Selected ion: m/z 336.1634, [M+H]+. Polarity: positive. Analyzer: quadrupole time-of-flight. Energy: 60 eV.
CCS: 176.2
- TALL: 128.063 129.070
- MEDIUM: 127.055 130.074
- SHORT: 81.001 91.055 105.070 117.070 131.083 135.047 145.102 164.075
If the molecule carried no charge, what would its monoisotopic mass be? 335.1555. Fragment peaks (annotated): 129.070 C10H9+; 128.063 C10H8+; 127.055 C10H7+. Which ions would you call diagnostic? 91.055 = benzyl/tropylium. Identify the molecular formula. C18H25NO3S. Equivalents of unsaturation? 7. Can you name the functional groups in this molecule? amide, benzene ring. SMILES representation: CC1CN(C(=O)CC2CCc3ccccc3C2)CCS(=O)(=O)C1.
